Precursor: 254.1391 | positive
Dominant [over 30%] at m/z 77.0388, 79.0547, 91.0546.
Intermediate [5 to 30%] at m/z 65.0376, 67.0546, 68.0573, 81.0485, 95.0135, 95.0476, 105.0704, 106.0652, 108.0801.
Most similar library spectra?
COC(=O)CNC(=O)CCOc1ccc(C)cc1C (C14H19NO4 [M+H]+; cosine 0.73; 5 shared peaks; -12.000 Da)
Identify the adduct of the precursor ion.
[M+H]+
Monoisotopic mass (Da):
253.1314
Which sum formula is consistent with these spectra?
C13H19NO4
Give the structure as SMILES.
CC1(C)C(NC(=O)C2(C(=O)O)CC2)C2CCOC21
Instrument:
Bruker timsTOF Pro 2
CE:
60 eV
CCS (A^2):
153.6
